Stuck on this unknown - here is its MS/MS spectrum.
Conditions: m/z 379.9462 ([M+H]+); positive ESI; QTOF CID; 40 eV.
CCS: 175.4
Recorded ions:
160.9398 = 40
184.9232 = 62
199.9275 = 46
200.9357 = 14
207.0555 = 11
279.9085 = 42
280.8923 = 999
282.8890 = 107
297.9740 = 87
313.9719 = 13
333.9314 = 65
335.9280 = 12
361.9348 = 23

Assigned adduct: [M+H]+. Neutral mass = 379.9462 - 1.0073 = 378.9389 Da.
Allowing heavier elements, C9H7BrFN5O4S fits at +0.8 ppm (RDBE 8).
Formulas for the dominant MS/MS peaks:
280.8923 C7H3BrFO4S+, loss of C2H5N5
279.9085 C7H4BrFNO3S+, loss of C2H4N4O
Fragment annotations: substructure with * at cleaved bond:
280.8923 *S(=O)(=O)c1cc(Br)cc(C(=O)O)c1F
279.9085 *NS(=O)(=O)c1cc(Br)cc(C(*)=O)c1F
Final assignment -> 5-bromo-2-fluoro-3-[(2-methyl-2H-1,2,3,4-tetrazol-5-yl)sulfamoyl]benzoic acid, C9H7BrFN5O4S, Cn1nnc(NS(=O)(=O)c2cc(Br)cc(C(=O)O)c2F)n1
